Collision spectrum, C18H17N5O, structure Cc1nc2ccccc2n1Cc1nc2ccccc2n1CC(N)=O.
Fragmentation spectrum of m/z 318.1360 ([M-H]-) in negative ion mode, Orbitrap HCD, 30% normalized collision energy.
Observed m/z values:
41.998 / 100 CNO-; 131.061 / 13; 275.129 / 9 C17H15N4-
